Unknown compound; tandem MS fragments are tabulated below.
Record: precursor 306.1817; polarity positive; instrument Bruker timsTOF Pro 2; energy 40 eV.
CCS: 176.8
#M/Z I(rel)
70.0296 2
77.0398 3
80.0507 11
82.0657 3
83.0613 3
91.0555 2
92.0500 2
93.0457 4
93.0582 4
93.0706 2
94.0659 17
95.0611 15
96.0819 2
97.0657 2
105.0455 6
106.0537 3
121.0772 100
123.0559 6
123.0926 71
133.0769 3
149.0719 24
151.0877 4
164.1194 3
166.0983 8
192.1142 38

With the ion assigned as [M+H]+, the free molecule has mass 306.1817 - 1.0073 = 305.1744.
The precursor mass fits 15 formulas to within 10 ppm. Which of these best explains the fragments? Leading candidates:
C9H23N9OS -0.7 ppm, 75%
C16H23N3O3 +1.6 ppm, 96%
C10H24N7O2P +5.0 ppm, 79%
C9H20FN9O2 +6.6 ppm, 90%
C14H22F3N3O +9.6 ppm, 79%
Formula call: C16H23N3O3 | +1.6 ppm | RDBE 7
Key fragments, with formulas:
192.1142 C10H14N3O+, loss of C6H10O2
166.0983 C8H12N3O+, loss of C8H12O2
149.0719 C8H9N2O+, loss of C8H15NO2
123.0926 C7H11N2+, loss of C9H13NO3
121.0772 C7H9N2+, loss of C9H15NO3
105.0455 C6H5N2+, loss of C10H19NO3
95.0611 C5H7N2+, loss of C11H17NO3
94.0659 C6H8N+, loss of C10H16N2O3
80.0507 C5H6N+, loss of C11H18N2O3
Identified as 4-cyclopropyl-N-[(1R,3R)-3-hydroxy-7-oxaspiro[3.5]nonan-1-yl]-1-methyl-1H-pyrazole-5-carboxamide (C16H23N3O3); SMILES: Cn1ncc(C2CC2)c1C(=O)NC1CC(O)C12CCOCC2
